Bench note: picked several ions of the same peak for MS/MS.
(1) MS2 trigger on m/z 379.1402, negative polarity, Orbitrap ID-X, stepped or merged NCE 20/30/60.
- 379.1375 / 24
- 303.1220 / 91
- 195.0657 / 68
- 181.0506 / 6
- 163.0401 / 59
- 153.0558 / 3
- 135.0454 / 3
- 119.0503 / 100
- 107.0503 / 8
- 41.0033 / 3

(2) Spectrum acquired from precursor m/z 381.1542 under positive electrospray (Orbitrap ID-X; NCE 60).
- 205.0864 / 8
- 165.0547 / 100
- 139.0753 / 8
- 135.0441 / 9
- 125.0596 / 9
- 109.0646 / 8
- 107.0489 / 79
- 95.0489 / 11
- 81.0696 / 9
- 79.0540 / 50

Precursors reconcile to 380.1475 from 379.1402 as [M-H]-; 380.1469 from 381.1542 as [M+H]+.
{"formula": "C19H24O8", "fragments": "from the [M+H]+ precursor, 165.0547 C9H9O3+, 107.0489 C7H7O+, 95.0489 C6H7O+, 81.0696 C6H9+, 79.0540 C6H7+", "smiles": "COC(=O)c1c(C)cc(O)c(C)c1OC1C(=O)C(C)=C(O)C(O)C1(C)OC", "name": "methyl 2-(4,5-dihydroxy-6-methoxy-3,6-dimethyl-2-oxocyclohex-3-en-1-yl)oxy-4-hydroxy-3,6-dimethylbenzoate"}
